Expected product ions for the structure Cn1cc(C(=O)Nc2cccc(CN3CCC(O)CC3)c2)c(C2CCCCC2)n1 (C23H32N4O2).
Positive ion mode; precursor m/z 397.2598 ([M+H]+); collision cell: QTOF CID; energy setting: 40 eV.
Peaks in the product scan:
strong: 171.092 [C11H11N2+]; 189.103 [C11H13N2O+]
medium: 95.061 [C5H7N2+]; 132.045 [C8H6NO+]; 133.076 [C8H9N2+]; 161.108 [C10H13N2+]; 163.124 [C10H15N2+]; 214.098 [C12H12N3O+]; 296.176 [C18H22N3O+]; 379.251 [C23H31N4O+]
weak: 123.056 [C6H7N2O+]; 130.066 [C9H8N+]; 145.077 [C9H9N2+]; 147.092 [C9H11N2+]; 191.119 [C11H15N2O+]; 228.113 [C13H14N3O+]; 397.260 [C23H33N4O2+]
Ion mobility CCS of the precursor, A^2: 209.4
